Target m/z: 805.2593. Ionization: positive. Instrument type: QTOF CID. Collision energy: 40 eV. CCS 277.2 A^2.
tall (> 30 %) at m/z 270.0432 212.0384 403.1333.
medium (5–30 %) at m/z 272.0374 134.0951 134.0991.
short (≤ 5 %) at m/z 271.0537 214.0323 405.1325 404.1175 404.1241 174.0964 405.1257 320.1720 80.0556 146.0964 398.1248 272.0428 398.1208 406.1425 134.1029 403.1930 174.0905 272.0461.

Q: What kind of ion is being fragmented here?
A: [2M+H]+
Q: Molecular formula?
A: C20H22N2O5S
Q: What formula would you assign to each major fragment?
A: 272.0374 C14H10NO3S+; 270.0432 C11H12NO5S+; 212.0384 C9H10NO3S+
Q: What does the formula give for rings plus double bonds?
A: 11
Q: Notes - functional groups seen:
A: ester; amide; sulfonamide; benzene ring
Q: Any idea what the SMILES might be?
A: CCNS(=O)(=O)c1ccc(C(=O)OCC(=O)N2CCCc3ccccc32)cc1
